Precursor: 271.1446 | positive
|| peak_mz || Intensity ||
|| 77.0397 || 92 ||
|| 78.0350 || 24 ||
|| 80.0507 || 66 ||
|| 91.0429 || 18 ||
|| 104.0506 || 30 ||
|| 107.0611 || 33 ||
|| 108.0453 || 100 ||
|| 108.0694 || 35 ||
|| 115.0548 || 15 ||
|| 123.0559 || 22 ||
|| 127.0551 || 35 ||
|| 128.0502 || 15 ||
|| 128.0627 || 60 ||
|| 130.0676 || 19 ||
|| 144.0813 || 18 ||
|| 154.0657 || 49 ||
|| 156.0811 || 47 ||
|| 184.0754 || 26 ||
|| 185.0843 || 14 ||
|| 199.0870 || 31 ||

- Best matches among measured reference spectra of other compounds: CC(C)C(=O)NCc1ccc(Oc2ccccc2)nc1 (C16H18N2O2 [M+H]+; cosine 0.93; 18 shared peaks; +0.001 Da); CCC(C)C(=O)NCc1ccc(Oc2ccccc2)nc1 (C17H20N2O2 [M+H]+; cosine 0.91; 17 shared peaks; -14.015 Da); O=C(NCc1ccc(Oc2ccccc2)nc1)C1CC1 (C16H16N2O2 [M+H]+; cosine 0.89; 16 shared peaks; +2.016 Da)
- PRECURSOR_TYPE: [M+H]+
- Candidate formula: C16H18N2O2
- Product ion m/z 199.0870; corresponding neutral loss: C4H8O
- Notable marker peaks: 77.0397 = phenyl
- Total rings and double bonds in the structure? 9
- Translate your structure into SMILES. CCCC(=O)NCc1ccc(Oc2ccccc2)nc1
- MS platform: Bruker timsTOF Pro 2
- Energy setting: 60 eV
- CCS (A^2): 168.9
